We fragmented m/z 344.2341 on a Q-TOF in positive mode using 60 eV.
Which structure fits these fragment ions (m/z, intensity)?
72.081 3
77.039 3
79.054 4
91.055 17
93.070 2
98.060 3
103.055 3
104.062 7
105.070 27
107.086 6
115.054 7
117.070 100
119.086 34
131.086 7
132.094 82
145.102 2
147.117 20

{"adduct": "[M+H]+", "formula": "C20H29N3O2", "smiles": "CC(C)(C)c1ccc(CNC(=O)NCC2CC(=O)N(C3CC3)C2)cc1", "name": "1-[(4-tert-butylphenyl)methyl]-3-[(1-cyclopropyl-5-oxopyrrolidin-3-yl)methyl]urea"}
